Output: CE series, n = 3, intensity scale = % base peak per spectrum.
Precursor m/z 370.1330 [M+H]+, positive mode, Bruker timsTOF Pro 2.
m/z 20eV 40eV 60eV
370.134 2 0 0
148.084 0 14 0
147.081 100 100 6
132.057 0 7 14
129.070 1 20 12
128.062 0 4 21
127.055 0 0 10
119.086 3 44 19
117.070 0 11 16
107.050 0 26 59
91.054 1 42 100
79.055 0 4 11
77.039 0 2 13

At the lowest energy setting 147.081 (C10H11O+) is the base peak; at the highest, 91.054 (C7H7+) is.
Question: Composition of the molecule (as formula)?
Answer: C20H20ClN3O2
Question: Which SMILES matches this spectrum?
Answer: C=CCOc1ccc(CN(C)Cc2cc(=O)n3cc(Cl)ccc3n2)cc1
